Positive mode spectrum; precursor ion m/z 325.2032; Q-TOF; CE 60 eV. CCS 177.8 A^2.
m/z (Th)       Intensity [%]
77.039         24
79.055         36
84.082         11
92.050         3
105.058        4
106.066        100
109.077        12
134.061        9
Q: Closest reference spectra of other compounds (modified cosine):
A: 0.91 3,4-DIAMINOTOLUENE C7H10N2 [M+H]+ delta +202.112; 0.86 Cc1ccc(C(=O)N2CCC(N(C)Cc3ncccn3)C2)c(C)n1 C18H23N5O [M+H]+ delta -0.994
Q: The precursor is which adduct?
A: [M+H]+
Q: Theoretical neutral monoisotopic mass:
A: 324.1950
Q: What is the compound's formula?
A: C19H24N4O
Q: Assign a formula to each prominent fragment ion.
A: 134.061 C8H8NO+, 109.077 C6H9N2+, 106.066 C7H8N+, 84.082 C5H10N+, 77.039 C6H5+
Q: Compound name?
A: N-{[1-(2-cyclopropyl-1H-pyrrole-3-carbonyl)pyrrolidin-2-yl]methyl}-6-methylpyridin-2-amine
Q: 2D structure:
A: C1(CNc2cccc(C)n2)CCCN1C(=O)c1cc[nH]c1C1CC1
